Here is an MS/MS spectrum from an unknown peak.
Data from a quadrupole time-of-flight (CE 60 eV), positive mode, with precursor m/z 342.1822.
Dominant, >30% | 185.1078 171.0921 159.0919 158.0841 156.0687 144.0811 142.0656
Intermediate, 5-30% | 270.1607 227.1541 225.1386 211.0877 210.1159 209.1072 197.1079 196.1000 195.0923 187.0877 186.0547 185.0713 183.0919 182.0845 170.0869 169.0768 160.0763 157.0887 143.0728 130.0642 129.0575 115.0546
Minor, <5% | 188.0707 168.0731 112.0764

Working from [M+H]+: M = 342.1822 - 1.0073 = 341.1749 Da.
The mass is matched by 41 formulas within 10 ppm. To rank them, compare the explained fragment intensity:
C19H23N3O3 +2.9 ppm, 96%
C17H20FN7 -4.4 ppm, 93%
C12H20FN9O2 +7.4 ppm, 91%
C13H24N7O2P +5.9 ppm, 85%
C9H21F2N9O3 +4.0 ppm, 84%
m/z 187.0877 cannot arise from C17H20FN7, but from C19H23N3O3 it is readily C11H11N2O+.
The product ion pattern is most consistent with C19H23N3O3 (mass error +2.9 ppm, RDBE 10).
Here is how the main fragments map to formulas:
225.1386 C15H17N2+, loss of C4H7NO3
185.1078 C12H13N2+, loss of C7H11NO3
171.0921 C11H11N2+, loss of C8H13NO3
158.0841 C10H10N2+, loss of C9H14NO3
156.0687 C10H8N2+, loss of C9H16NO3
144.0811 C10H10N+, loss of C9H14N2O3
142.0656 C10H8N+, loss of C9H16N2O3
Candidate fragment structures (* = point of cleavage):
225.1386 *c1cnc2ccc(C)cc2c1N1CCCC(*)C1
144.0811 *c1cnc2ccc(C)cc2c1*
142.0656 *c1cnc2ccc(C)cc2c1*
The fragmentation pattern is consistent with CCOC(=O)c1cnc2ccc(C)cc2c1N1CCCC(C(N)=O)C1, formula C19H23N3O3.
